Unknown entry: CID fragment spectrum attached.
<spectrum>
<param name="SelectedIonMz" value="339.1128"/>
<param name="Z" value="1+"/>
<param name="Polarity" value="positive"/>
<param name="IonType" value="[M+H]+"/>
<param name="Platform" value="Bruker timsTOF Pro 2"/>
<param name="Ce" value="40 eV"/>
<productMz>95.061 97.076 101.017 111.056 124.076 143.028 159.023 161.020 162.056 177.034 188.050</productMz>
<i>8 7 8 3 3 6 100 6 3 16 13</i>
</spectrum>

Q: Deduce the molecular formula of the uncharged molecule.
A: C14H18N4O4S
Q: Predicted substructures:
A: amide; methoxy; sulfonamide; benzene ring; imidazole
Q: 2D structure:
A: COc1cccc(NC(=O)CNS(=O)(=O)c2cn(C)c(C)n2)c1
